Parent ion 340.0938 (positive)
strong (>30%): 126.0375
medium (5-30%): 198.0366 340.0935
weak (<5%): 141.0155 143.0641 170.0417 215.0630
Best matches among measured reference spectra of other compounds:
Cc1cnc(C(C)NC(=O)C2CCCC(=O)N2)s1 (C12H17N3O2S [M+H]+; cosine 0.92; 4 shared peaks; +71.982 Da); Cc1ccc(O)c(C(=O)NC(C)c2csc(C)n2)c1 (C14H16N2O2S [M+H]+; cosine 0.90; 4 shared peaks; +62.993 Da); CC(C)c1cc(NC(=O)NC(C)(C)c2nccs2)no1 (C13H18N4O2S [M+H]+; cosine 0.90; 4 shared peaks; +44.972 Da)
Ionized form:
[M+H]+
If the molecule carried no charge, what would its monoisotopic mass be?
339.0853
Formula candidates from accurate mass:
C15H15F2N3O2S (+3.6 ppm), C11H21ClF3NO3S (-5.2 ppm), C18H14FN3OS (+7.0 ppm), C10H15F6N3OS (+7.4 ppm), C7H14ClF4N7O2 (+9.3 ppm); 85 CHNOPSFCl formulas within 10 ppm
Composition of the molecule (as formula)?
C15H15F2N3O2S
Formula, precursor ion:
C15H16F2N3O2S+
Fragmentation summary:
198.0366 C9H6F2NO2+; 170.0417 C8H6F2NO+; 143.0641 C6H11N2S+; 126.0375 C6H8NS+
How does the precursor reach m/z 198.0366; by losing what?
C6H10N2S
Can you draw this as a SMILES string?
CC(C)(NC(=O)CNC(=O)c1ccc(F)c(F)c1)c1nccs1
Instrument:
Bruker timsTOF Pro 2
Which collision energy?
20 eV
